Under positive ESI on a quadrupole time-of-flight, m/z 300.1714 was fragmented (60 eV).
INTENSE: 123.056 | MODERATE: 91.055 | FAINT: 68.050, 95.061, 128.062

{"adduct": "[M+H]+", "candidate_formulas": "C17H21N3O2 (+2.5 ppm), C12H22ClN7 (+5.4 ppm), C9H26ClN7S (-5.9 ppm); 22 CHNOPSFCl formulas within 10 ppm", "formula": "C17H21N3O2", "fragments": "123.056 C6H7N2O+, 95.061 C5H7N2+, 91.055 C7H7+, 68.050 C4H6N+", "smiles": "Cc1[nH]nc(C(=O)N2CCC(CO)(c3ccccc3)C2)c1C"}
